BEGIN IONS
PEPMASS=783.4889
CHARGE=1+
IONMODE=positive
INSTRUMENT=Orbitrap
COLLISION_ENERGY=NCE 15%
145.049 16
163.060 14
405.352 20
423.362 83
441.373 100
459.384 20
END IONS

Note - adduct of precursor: [M+H-H2O]+
Neutral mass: 800.4922
Chemical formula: C42H72O14
Formula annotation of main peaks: 459.384 C30H51O3+; 441.373 C30H49O2+; 423.362 C30H47O+; 405.352 C30H45+; 145.049 C6H9O4+
Substructure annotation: alcohol, glycoside, steroid-type tetracycle
2D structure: CC(CCC(O)C(C)(C)O)C1CCC2(C)C3CC=C4C(CCC(OC5OC(COC6OC(CO)C(O)C(O)C6O)C(O)C(O)C5O)C4(C)C)C3(C)C(O)CC12C
Compound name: Mogroside II-A2
